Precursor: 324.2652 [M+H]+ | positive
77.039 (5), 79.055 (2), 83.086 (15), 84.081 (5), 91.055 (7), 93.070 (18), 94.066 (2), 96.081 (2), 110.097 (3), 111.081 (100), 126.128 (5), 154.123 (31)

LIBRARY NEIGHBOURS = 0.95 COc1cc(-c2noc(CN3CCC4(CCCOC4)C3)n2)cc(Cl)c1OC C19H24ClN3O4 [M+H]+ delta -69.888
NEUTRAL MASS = 323.2573
CANDIDATE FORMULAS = C15H34FN3O3 (-1.5 ppm), C18H33N3O2 (+2.0 ppm), C13H31F2N7 (-9.2 ppm), C16H32F3N3 (+9.6 ppm); 7 CHNOPSFCl formulas within 10 ppm
FORMULA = C18H33N3O2
FRAGMENTS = 154.123 C9H16NO+, 111.081 C7H11O+, 93.070 C7H9+
DIAGNOSTIC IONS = 84.081 = tetrahydropyridinium (piperidine type)
SMILES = CC(C)N1CCC(NC(=O)CN2CCC3(CCCOC3)C2)CC1
INSTRUMENT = Bruker timsTOF Pro 2
COLLISION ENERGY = 60 eV
CCS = 183.1
